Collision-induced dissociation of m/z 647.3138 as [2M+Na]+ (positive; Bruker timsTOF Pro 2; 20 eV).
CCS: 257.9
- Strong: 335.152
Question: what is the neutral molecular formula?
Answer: C14H24N4O2S
Question: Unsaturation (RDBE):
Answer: 5
